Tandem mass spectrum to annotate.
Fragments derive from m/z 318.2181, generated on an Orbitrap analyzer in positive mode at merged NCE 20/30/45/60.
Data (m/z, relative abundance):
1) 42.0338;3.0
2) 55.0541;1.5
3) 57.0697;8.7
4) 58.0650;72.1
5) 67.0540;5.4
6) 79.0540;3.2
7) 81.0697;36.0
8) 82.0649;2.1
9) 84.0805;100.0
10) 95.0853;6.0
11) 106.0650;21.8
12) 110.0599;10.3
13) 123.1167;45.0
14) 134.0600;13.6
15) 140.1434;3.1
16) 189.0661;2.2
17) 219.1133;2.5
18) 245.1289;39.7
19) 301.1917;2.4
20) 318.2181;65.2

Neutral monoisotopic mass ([M+H]+): 318.2181 - 1.0073 = 317.2108 Da
Mass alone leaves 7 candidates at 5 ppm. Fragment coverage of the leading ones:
C11H27N9S -0.6 ppm, 94%
C18H27N3O2 +1.6 ppm, 100%
C15H28FN3O3 -2.0 ppm, 79%
C13H28ClN7 +4.3 ppm, 87%
m/z 134.0600 -> C8H8NO+ (from C18H27N3O2); no match within C11H27N9S.
Given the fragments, C18H27N3O2 is the most plausible formula (+1.6 ppm; RDBE 7).
Given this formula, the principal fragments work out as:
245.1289 C14H17N2O2+, loss of C4H11N
123.1167 C9H15+, loss of C9H13N3O2
84.0805 C5H10N+, loss of C13H18N2O2; tetrahydropyridinium (piperidine type)
81.0697 C6H9+, loss of C12H19N3O2
58.0650 C3H8N+, loss of C15H20N2O2
What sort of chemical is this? Carboxylic acids and derivatives / Amino acids, peptides, and analogues
Final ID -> Cc1ccc(NC(=O)C(=O)NC2CC(C)(C)NC(C)(C)C2)cc1 | C18H27N3O2
